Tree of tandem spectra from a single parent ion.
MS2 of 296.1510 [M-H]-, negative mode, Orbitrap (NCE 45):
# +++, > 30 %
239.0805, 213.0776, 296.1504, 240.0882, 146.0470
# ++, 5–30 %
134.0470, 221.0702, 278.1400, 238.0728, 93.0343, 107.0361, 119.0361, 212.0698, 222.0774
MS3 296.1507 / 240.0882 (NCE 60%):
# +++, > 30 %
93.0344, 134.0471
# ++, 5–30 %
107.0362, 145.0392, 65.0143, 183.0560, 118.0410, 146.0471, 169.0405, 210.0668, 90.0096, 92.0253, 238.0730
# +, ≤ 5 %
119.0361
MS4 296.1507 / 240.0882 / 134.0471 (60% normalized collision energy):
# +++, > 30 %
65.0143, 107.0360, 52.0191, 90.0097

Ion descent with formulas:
C16H18N5O-, minus C4H8 gives C12H10N5O-, minus C7H6O gives C5H4N5-
{"formula": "C16H19N5O", "smiles": "CC(C)(C)n1nc(Cc2ccccc2O)c2c(N)ncnc21", "name": "2OH-BNPP1"}
